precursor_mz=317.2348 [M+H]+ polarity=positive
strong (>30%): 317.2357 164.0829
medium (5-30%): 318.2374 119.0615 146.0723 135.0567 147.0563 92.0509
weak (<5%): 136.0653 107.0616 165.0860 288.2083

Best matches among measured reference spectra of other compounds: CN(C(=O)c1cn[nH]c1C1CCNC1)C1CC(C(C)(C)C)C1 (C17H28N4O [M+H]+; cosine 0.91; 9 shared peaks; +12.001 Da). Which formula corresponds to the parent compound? C18H28N4O. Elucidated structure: O=C(NCC(C1CCC1)C1CCC1)c1cn[nH]c1C1CCNC1. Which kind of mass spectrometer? Bruker timsTOF Pro 2. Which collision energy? stepped 20/40/60 eV. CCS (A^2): 185.7.
